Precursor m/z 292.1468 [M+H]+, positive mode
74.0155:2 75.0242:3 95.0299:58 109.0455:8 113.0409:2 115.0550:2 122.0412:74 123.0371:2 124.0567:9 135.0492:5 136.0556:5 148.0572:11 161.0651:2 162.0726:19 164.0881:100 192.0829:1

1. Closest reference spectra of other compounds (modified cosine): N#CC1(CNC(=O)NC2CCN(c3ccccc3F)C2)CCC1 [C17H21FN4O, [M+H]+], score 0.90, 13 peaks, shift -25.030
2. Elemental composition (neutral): C15H18FN3O2
3. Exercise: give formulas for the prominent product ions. 164.0881 C10H11FN+; 162.0726 C10H9FN+; 148.0572 C9H7FN+; 136.0556 C8H7FN+; 124.0567 C7H7FN+; 122.0412 C7H5FN+; 109.0455 C7H6F+; 95.0299 C6H4F+
4. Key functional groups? lactam; urea; benzene ring; aryl fluoride
5. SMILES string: O=C(NC1CCCN(c2cccc(F)c2)C1=O)N1CCC1
6. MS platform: Bruker timsTOF Pro 2
7. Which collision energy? 60 eV
